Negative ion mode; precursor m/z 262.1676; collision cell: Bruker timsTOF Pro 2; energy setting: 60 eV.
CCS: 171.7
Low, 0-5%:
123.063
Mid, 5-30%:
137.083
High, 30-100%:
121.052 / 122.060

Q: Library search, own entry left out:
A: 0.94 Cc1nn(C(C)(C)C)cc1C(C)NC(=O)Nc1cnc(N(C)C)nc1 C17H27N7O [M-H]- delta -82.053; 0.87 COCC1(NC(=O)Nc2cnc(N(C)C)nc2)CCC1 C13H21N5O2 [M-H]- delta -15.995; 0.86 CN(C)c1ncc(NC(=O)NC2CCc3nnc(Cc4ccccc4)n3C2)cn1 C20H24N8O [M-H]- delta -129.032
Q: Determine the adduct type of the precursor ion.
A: [M-H]-
Q: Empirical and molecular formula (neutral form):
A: C13H21N5O
Q: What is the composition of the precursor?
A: C13H20N5O-
Q: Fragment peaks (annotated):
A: 137.083 C6H9N4-; 122.060 C7H8NO-; 121.052 C5H5N4-
Q: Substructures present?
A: urea; pyrimidine
Q: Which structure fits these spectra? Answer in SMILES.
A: CC(NC(=O)Nc1cnc(N(C)C)nc1)C1CCC1
Q: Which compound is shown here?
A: 3-(1-cyclobutylethyl)-1-[2-(dimethylamino)pyrimidin-5-yl]urea
